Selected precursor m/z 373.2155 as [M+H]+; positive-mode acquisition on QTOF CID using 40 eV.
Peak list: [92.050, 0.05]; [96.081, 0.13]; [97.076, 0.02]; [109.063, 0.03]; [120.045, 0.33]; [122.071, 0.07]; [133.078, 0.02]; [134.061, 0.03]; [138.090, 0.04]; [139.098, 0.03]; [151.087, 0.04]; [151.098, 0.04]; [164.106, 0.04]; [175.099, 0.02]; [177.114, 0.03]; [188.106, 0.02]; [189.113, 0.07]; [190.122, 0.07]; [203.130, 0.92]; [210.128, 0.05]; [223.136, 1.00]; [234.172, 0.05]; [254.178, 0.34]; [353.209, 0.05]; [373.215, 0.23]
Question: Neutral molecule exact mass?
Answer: 372.2074
Question: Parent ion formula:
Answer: C19H26FN6O+
Question: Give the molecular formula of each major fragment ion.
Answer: 254.178 C12H21FN5+; 223.136 C11H16FN4+; 203.130 C11H15N4+
Question: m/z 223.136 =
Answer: C11H16FN4+
Question: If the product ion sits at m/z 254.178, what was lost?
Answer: C7H5NO
Question: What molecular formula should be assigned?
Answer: C19H25FN6O
Question: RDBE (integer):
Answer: 10
Question: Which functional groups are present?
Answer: amide; aniline nitrogen; pyridine; pyrrolidine; pyrimidine
Question: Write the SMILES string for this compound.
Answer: CN(CC1CC(F)CN1c1ccnc(N(C)C)n1)C(=O)Cc1cccnc1
